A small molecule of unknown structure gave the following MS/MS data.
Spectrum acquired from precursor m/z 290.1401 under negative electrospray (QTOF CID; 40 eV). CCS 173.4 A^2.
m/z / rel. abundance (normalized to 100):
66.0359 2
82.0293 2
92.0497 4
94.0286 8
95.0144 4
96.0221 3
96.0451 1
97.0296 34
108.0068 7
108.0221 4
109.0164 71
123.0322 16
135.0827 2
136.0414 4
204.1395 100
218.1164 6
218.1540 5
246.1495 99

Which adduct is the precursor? [M-H]-
Q: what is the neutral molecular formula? C16H21NO4
Anyone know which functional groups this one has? carboxylic acid, amide, pyrrolidine, furan
Candidate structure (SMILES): O=C(O)c1ccc(C(=O)N2CCCC2C2CCCCC2)o1
